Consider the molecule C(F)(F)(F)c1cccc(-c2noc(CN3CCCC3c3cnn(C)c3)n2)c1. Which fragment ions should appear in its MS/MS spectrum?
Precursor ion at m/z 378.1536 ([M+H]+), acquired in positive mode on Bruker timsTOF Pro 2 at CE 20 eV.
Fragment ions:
strong (>30%): 164.119
medium (5-30%): 95.060 135.092 296.101 378.153
Ion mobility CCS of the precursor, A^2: 188.9
